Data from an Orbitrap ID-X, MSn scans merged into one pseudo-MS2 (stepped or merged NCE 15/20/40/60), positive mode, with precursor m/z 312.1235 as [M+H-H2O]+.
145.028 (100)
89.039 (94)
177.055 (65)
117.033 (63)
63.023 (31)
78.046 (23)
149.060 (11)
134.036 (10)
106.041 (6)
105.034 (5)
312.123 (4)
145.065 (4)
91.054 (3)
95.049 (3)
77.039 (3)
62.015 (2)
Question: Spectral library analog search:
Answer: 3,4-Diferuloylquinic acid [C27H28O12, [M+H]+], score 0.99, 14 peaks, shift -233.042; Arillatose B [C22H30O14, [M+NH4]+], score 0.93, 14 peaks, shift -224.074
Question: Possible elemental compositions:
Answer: C19H23NS2 (-1.2 ppm), C18H19NO5 (+1.4 ppm), C11H16F5N5O (-2.2 ppm), C13H20ClN5O3 (+4.0 ppm); 21 CHNOPSFCl formulas within 5 ppm
Question: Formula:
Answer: C18H19NO5
Question: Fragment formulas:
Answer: 177.055 C10H9O3+; 145.028 C9H5O2+; 89.039 C7H5+
Question: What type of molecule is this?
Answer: Hydroxycinnamic acids and derivatives
Question: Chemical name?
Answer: N-Feruloyloctopamine
Question: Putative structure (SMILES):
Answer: COc1cc(C=CC(=O)NCC(O)c2ccc(O)cc2)ccc1O
Question: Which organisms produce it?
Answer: Solanum melongena, Caroxylon tetrandrum and others
